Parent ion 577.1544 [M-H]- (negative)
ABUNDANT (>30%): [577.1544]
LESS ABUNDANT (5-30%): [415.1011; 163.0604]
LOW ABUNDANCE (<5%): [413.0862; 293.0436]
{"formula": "C27H30O14", "fragments": "415.1011 C21H19O9-, 413.0862 C21H17O9-, 163.0604 C6H11O5-", "smiles": "CC1OC(Oc2cc(O)c3c(=O)cc(-c4ccc(O)cc4)oc3c2C2OC(CO)C(O)C(O)C2O)C(O)C(O)C1O", "instrument": "Orbitrap ID-X", "collision_energy": "NCE 20%"}
